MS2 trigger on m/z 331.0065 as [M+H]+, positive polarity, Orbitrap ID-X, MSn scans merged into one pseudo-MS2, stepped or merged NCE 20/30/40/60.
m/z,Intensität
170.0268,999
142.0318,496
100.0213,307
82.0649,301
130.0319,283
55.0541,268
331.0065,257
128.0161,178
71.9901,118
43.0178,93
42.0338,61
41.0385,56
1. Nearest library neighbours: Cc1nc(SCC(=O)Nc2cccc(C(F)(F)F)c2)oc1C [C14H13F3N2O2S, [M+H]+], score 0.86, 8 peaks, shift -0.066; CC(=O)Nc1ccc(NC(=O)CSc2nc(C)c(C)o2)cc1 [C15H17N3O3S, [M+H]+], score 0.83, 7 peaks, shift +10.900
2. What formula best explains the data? C13H12Cl2N2O2S
3. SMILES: Cc1nc(SCC(=O)Nc2ccc(Cl)cc2Cl)oc1C
